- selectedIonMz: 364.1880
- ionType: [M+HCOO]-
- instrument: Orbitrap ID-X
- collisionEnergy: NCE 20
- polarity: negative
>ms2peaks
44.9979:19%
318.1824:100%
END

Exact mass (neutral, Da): 319.1896
Formula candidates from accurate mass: C17H25N3O3 (+0.6 ppm), C10H25N9OS (-1.5 ppm), C14H26FN3O4 (-2.9 ppm); 8 CHNOPSFCl formulas within 5 ppm
Which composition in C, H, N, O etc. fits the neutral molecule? C17H25N3O3
What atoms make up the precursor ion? C18H26N3O5-
Annotate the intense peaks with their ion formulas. 318.1824 C17H24N3O3-
Canonical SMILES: CC(OC)C(=O)Nc1cccc(NC(=O)CCC2CCNC2)c1
